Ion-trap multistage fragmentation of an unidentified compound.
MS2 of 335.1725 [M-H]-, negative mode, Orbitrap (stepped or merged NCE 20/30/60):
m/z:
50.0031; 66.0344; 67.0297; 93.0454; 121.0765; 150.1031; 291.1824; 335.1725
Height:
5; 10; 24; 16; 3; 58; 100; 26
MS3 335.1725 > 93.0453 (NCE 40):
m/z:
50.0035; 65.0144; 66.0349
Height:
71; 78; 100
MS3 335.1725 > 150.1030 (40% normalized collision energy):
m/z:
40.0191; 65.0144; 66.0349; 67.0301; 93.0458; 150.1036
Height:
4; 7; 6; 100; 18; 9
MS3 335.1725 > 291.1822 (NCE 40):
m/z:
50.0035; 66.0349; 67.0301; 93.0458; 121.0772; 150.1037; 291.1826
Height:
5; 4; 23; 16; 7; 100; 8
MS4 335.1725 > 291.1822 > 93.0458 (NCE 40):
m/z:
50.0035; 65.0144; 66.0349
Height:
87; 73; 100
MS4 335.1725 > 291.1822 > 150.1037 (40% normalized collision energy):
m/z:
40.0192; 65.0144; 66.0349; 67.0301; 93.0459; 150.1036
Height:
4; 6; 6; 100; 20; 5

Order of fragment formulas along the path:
C16H23N4O4- -(C11H18N2O4)-> C5H5N2-
C16H23N4O4- -(C8H11NO4)-> C8H12N3-
C16H23N4O4- -(CO2)-> C15H23N4O2- -(C10H18N2O2)-> C5H5N2-
C16H23N4O4- -(CO2)-> C15H23N4O2- -(C7H11NO2)-> C8H12N3-
1. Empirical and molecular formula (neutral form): C16H24N4O4
2. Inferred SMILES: CC1CN(C(=O)N2CCC(n3ccc(C(=O)O)n3)CC2)CC(C)O1
